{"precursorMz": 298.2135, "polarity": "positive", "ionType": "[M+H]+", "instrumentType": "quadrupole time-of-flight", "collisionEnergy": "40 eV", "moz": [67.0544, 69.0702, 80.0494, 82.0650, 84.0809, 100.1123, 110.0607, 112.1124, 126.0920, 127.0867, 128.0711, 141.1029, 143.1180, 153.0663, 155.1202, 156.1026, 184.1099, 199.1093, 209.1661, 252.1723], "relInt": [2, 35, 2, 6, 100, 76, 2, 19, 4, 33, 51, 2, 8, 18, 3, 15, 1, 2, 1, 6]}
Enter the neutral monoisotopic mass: 297.2052. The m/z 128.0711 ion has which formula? C6H10NO2+. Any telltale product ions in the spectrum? 84.0809 = tetrahydropyridinium (piperidine type). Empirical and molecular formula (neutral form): C15H27N3O3. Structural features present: urea, carbamate, piperidine. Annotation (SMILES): CCOC(=O)N1CCC(NC(=O)N(C)CC2CCC2)CC1.
